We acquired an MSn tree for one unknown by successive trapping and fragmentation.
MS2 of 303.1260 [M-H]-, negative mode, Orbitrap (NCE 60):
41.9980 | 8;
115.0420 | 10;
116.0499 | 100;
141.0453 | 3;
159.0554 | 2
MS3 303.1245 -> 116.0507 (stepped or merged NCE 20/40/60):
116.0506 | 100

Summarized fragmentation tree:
C18H15N4O- -(C10H9N3O)-> C8H6N-
Q: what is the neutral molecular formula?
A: C18H16N4O
Q: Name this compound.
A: N-[(1-METHYL-1H-1,3-BENZODIAZOL-5-YL)METHYL]-1H-INDOLE-6-CARBOXAMIDE
Q: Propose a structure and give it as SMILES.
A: Cn1cnc2cc(CNC(=O)c3ccc4cc[nH]c4c3)ccc21
